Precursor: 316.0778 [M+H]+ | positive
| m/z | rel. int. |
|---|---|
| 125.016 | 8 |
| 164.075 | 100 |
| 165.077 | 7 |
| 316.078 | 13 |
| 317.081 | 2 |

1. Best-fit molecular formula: C14H18ClNO3S
2. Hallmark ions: 125.016 = chlorobenzyl
3. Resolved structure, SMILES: CS(=O)(=O)CC1CCCN1C(=O)Cc1ccc(Cl)cc1
4. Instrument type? Bruker timsTOF Pro 2
5. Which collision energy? 20 eV
6. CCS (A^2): 168.3
